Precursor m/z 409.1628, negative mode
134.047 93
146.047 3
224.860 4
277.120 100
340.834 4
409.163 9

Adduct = [M-H]-
Neutral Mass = 410.1703
Formula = C20H22N6O4
Smiles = OCC1OC(n2cnc3c(NCCc4c[nH]c5ccccc45)ncnc32)C(O)C1O
Name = A2AR-agonist-1
Instrument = Orbitrap ID-X
Collision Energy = stepped or merged NCE 15/20/60
